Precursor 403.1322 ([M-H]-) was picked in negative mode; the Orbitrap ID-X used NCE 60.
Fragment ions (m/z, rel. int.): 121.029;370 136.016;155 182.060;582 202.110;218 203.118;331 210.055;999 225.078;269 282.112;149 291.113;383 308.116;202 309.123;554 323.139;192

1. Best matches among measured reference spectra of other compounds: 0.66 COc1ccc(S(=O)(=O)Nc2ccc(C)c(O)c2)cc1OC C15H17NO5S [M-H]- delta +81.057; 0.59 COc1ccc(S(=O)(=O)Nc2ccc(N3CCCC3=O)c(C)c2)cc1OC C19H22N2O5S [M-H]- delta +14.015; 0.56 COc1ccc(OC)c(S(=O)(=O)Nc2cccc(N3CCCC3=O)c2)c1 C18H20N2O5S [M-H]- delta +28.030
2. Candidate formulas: C20H24N2O5S (-2.8 ppm), C28H20O3 (-4.4 ppm), C16H27ClF2O7 (-4.6 ppm); 84 CHNOPSFCl formulas within 5 ppm
3. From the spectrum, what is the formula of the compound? C20H24N2O5S
4. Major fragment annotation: 203.118 C12H15N2O-, 121.029 C7H5O2-
5. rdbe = 10
6. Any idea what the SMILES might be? c1c(OC)ccc(S(=O)(=O)Nc2ccc(C)c(N3CCCCC3=O)c2)c1OC
